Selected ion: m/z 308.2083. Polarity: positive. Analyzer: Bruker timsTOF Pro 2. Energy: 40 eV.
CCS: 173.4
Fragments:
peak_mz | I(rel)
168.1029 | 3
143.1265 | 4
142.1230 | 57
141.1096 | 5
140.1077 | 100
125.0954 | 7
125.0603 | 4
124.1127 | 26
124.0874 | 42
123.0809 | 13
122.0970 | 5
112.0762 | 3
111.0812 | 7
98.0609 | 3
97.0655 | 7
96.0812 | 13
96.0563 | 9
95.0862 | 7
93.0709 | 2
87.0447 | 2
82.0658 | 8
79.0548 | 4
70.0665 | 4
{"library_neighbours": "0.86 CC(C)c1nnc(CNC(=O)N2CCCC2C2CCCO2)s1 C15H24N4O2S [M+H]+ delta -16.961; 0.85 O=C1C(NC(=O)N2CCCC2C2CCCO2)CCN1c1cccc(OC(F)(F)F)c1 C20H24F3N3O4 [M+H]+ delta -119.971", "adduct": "[M+H]+", "formula": "C15H25N5O2", "smiles": "C1CCOC1C1CCCN1C(=O)NCc1nn(CC)nc1C"}
